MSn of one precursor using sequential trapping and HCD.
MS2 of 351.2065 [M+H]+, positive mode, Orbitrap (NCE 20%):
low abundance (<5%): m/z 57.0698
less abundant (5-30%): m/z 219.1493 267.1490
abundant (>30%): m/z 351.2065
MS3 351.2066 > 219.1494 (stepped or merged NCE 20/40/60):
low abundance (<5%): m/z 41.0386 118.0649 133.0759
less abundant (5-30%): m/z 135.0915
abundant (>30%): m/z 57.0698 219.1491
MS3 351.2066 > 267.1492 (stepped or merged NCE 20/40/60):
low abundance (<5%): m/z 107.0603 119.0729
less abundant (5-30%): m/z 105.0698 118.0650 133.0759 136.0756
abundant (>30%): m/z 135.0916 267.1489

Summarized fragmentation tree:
C22H27N2O2+ -(C9H8O)-> C13H19N2O+
C22H27N2O2+ -(C5H8O)-> C17H19N2O+
1. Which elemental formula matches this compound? C22H26N2O2
2. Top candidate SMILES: Cc1cccc(CC(=O)Nc2ccc3c(c2)N(C(=O)C(C)(C)C)CC3)c1
